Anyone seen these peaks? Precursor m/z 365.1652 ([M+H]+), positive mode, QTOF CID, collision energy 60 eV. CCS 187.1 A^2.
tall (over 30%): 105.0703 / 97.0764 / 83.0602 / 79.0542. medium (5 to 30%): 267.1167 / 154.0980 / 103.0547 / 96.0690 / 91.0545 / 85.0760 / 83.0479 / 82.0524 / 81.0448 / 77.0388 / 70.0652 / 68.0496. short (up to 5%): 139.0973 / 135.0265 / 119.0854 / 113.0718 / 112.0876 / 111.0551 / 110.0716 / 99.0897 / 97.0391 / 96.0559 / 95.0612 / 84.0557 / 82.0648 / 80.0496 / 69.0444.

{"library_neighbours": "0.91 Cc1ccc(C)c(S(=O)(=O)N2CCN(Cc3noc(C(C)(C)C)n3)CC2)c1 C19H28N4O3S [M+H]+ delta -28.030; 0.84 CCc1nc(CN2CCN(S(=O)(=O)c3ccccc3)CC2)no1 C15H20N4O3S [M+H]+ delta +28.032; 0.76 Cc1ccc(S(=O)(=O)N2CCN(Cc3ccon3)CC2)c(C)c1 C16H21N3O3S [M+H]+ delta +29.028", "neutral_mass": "364.1569", "formula": "C17H24N4O3S", "fragments": "105.0703 C8H9+, 97.0764 C5H9N2+, 83.0602 C4H7N2+, 79.0542 C6H7+, 68.0496 C4H6N+", "diagnostic_ions": "77.0388 = phenyl", "groups": "tertiary amine; sulfonamide; benzene ring; piperazine", "smiles": "CCc1nc(CN2CCN(S(=O)(=O)c3ccccc3CC)CC2)no1"}
